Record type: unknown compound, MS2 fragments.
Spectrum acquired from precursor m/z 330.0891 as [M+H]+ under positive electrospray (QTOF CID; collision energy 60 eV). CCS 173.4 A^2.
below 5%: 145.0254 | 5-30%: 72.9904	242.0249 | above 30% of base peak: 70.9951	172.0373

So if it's [M+H]+, the molecule itself is 330.0891 - 1.0073 = 329.0818 Da.
Formula: C14H14F3N3OS, +2.6 ppm, RDBE 8 (one of 73 candidates at 10 ppm).
Main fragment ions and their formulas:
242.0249 C11H7F3NS+, loss of C3H8N2O
145.0254 C7H4F3+, loss of C7H11N3OS
Interpreted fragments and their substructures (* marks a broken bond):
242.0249 *Cc1csc(-c2ccc(C(F)(F)F)cc2)n1
145.0254 *c1ccc(C(F)(F)F)cc1
The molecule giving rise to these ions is N(C)CC(=O)NCc1csc(-c2ccc(C(F)(F)F)cc2)n1 (C14H14F3N3OS).
